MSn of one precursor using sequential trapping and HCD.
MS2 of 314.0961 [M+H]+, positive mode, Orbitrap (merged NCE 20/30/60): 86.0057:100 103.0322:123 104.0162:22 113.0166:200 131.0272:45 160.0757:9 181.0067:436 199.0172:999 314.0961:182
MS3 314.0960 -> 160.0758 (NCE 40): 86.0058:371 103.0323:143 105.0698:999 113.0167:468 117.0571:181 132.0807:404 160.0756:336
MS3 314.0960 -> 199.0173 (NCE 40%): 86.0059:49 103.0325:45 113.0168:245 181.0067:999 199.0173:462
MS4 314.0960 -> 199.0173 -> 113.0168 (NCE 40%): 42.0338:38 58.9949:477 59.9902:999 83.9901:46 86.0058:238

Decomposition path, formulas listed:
C16H16N3O2S+ -(C6H6N2OS)-> C10H10NO+
Which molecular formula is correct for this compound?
C16H15N3O2S
Top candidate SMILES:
CC1Cc2ccccc2N1C(=O)c1cnc2n(c1=O)CCS2
